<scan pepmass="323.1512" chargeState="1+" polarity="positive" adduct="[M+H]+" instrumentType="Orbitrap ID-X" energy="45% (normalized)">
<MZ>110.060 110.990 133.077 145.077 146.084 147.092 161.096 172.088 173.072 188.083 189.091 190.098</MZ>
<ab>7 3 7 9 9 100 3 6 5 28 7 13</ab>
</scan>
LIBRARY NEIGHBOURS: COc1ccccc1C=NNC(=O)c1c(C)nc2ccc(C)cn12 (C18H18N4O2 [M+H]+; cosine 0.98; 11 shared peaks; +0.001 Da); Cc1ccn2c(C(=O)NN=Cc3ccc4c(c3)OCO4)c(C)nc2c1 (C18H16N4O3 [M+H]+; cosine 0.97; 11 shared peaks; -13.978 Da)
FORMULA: C18H18N4O2
SMILES: Nc1cc(C2CCN(C(=O)c3nccc4ccccc34)CC2)no1
NAME: 3-[1-(ISOQUINOLINE-1-CARBONYL)PIPERIDIN-4-YL]-1,2-OXAZOL-5-AMINE
